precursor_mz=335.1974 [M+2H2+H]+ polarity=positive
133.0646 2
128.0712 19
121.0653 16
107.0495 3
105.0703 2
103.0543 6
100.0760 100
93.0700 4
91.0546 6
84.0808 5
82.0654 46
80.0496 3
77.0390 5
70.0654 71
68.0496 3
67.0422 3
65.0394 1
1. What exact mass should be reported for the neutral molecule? 330.1580
2. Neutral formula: C18H22N2O4
3. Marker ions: 100.0760 = methylene-morpholinium, 77.0390 = phenyl
4. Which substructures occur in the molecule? carboxylic acid, amide, benzene ring, indole, morpholine
5. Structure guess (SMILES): Cc1cccc2c(CCC(=O)N3CCOC(CC(=O)O)C3)c[nH]c12
6. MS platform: Bruker timsTOF Pro 2
7. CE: 60 eV
8. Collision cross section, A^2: 176.4
